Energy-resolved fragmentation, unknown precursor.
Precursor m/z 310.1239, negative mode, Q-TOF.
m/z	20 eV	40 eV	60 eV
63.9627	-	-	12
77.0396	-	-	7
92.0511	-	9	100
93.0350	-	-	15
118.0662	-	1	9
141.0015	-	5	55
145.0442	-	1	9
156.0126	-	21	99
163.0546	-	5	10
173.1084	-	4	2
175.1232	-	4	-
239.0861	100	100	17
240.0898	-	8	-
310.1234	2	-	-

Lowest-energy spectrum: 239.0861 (C11H15N2O2S-) on top. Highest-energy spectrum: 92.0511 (C6H6N-) on top.
{"adduct": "[M-H]-", "formula": "C14H21N3O3S", "smiles": "CCNC(=O)N1CCCC(NS(=O)(=O)c2ccccc2)C1"}
